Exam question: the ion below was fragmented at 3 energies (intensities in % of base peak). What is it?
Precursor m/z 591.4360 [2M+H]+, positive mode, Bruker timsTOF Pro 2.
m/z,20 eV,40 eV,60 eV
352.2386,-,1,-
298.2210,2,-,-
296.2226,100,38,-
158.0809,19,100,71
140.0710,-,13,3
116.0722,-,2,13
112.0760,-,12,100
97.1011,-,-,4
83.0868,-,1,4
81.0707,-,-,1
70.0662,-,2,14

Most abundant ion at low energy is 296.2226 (C17H30NO3+); at high energy it is 112.0760 (C6H10NO+).
Fragments: 296.2226 C17H30NO3+, 158.0809 C7H12NO3+, 140.0710 C7H10NO2+, 116.0722 C5H10NO2+, 112.0760 C6H10NO+, 70.0662 C4H8N+
Formula: C17H29NO3
Smiles: C1(OC(=O)C2CCCN2C(C)=O)CCC(C(C)(C)C)CC1
Name: 4-tert-butylcyclohexyl 1-acetylpyrrolidine-2-carboxylate
